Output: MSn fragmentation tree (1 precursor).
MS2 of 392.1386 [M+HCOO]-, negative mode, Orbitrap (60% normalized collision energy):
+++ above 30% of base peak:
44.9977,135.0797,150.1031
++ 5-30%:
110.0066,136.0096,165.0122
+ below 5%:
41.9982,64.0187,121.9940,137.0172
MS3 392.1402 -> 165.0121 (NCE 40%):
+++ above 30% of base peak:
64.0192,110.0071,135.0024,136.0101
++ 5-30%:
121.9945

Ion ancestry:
C17H22N5O4S- -(C10H17N3O3)-> C7H5N2OS-
Elemental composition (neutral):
C16H21N5O2S
Molecular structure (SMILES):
Cc1ccc(NC(=O)NCc2nc3c(s2)COCC3)c(N(C)C)n1
